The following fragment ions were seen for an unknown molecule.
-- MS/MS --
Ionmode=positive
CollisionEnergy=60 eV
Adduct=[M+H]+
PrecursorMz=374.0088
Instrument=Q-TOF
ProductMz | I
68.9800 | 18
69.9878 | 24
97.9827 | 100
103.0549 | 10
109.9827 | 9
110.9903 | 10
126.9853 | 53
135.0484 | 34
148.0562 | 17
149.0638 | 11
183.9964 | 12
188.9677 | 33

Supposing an [M+H]+ ion, M works out to 374.0088 - 1.0073 = 373.0015 Da.
Formula: C15H13ClFNO3S2, +1.6 ppm, RDBE 9 (one of 157 candidates at 10 ppm).
What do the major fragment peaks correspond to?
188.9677 C6H5O3S2+, loss of C9H9ClFN
183.9964 C8H4ClFNO+, loss of C7H10O2S2
148.0562 C9H7FN+, loss of C6H7ClO3S2
110.9903 C5H3OS+, loss of C10H11ClFNO2S
Substructures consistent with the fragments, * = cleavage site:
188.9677 *C(=O)c1ccc(S(C)(=O)=O)s1
148.0562 *c1cc(F)cc2c1N(*)CCC2
110.9903 *C(=O)c1ccc(*)s1
Here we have 8-chloro-6-fluoro-1-(5-methanesulfonylthiophene-2-carbonyl)-1,2,3,4-tetrahydroquinoline, C15H13ClFNO3S2, whose SMILES is CS(=O)(=O)c1ccc(C(=O)N2CCCc3cc(F)cc(Cl)c32)s1.
